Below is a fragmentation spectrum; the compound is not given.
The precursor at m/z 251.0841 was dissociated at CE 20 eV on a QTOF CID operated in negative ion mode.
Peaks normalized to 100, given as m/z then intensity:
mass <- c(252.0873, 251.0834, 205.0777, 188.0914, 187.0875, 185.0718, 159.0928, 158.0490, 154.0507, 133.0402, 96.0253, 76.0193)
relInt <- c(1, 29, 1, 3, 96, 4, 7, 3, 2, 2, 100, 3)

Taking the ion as [M-H]-, the neutral mass is 251.0841 + 1.0073 = 252.0914 Da.
Mass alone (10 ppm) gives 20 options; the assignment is C12H13FN2O3, error +1.4 ppm, RDBE 7.
Explained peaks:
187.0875 C11H11N2O-, loss of CHFO2
185.0718 C11H9N2O-, loss of CH3FO2
159.0928 C10H11N2-, loss of C2HFO3
158.0490 C9H6N2O-, loss of C3H6FO2
96.0253 C5H3FN-, loss of C7H9NO3
Substructure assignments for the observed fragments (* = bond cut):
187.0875 *c1cnccc1C(=O)N1CCCCC1*
185.0718 *c1cnccc1C(=O)N1CCCCC1*
96.0253 *c1ccncc1F
Compound: 1-(3-fluoropyridine-4-carbonyl)piperidine-2-carboxylic acid. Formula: C12H13FN2O3. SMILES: O=C(O)C1CCCCN1C(=O)c1ccncc1F.
Note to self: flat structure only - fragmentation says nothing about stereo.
